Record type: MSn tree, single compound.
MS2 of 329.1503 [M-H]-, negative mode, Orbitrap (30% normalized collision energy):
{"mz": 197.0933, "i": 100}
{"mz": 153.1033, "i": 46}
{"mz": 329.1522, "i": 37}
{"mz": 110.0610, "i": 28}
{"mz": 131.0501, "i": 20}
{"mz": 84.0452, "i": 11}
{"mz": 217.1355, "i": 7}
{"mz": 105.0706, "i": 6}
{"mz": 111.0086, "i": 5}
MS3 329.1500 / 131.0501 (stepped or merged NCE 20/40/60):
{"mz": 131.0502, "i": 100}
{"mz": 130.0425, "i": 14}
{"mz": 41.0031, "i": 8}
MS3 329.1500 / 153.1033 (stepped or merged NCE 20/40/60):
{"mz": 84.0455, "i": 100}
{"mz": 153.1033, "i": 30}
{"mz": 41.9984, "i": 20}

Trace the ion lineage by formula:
C18H21N2O4-, minus C9H14N2O3 gives C9H7O-
C18H21N2O4-, minus C10H8O3 gives C8H13N2O-
FORMULA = C18H22N2O4
SMILES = Cc1ccc(CC(=O)N2CCN(C(=O)C3CC3C(=O)O)CC2)cc1
